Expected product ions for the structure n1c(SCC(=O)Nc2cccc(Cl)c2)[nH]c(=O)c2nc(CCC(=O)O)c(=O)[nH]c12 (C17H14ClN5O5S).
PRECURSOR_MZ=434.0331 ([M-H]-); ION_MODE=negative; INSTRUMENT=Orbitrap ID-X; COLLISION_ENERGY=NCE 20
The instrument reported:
360.050:100 434.033:22 316.060:19 281.034:8 237.045:5 40.007:3 390.043:2
